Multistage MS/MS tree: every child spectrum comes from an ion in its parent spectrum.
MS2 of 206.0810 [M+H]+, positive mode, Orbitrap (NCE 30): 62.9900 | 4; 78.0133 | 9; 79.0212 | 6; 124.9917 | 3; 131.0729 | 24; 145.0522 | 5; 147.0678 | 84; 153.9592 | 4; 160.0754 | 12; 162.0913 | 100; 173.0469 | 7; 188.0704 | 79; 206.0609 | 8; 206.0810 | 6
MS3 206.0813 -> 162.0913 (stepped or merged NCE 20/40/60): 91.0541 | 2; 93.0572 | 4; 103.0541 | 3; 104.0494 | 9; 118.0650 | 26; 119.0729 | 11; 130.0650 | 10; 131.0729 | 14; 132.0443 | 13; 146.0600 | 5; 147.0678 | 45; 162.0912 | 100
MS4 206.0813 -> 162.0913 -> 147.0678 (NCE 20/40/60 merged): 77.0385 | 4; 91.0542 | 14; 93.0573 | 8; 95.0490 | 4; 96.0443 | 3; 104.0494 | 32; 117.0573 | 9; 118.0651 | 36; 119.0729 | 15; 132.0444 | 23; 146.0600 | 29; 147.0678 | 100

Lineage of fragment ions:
C11H12NO3+ -(CO2)-> C10H12NO+ -(CH3)-> C9H9NO+
Question: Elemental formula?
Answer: C11H11NO3
Question: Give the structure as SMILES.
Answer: COc1ccc2[nH]c(C)c(C(=O)O)c2c1
Question: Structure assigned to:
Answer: 5-Methoxy-2-methyl-1H-indole-3-carboxylic acid
